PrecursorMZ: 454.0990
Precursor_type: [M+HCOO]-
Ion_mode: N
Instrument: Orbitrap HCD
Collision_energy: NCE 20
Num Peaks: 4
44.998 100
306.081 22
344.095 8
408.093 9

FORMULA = C19H18ClF2N3O3
NAME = Sitafloxacin
SMILES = NC1CN(c2c(F)cc3c(=O)c(C(=O)O)cn(C4CC4F)c3c2Cl)CC12CC2
